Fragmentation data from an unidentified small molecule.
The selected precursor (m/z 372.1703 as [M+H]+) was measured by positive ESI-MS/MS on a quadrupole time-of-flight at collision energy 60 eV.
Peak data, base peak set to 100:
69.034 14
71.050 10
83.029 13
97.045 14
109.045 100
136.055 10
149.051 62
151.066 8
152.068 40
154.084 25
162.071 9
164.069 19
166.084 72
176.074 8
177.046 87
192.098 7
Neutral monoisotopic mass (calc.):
371.1621
Precursor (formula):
C18H22F4N3O+
Which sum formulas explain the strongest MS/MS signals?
177.046 C9H6FN2O+; 166.084 C7H11F3N+; 164.069 C7H9F3N+; 154.084 C6H11F3N+; 152.068 C6H9F3N+; 149.051 C8H6FN2+; 109.045 C7H6F+; 97.045 C6H6F+
The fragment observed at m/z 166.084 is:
C7H11F3N+
Which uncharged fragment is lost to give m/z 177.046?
C9H16F3N
Characteristic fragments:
109.045 = fluorobenzyl
Top-ranked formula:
C18H21F4N3O
What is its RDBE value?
8
What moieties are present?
tertiary amine; benzene ring; piperidine; trifluoromethyl; aryl fluoride
Resolved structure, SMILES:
C1CN(CCCc2nc(-c3ccc(C)c(F)c3)no2)CCC1C(F)(F)F
